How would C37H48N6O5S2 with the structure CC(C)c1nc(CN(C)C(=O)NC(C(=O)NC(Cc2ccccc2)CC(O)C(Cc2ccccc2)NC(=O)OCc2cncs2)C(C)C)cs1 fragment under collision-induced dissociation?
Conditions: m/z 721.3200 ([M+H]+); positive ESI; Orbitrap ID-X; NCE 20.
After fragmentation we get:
268.148 / 100; 296.143 / 95; 171.095 / 67; 197.075 / 11; 426.185 / 7; 140.054 / 5
